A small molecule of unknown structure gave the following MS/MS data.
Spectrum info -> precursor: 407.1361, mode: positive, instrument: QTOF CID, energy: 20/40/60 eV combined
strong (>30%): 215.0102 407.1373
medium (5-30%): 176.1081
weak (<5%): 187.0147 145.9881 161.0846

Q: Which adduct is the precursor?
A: [M+H]+
Q: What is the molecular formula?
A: C19H20F2N4O2S
Q: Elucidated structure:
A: COc1cccc(N2CCC(NC(=O)c3cc4c(C(F)F)nn(C)c4s3)C2)c1
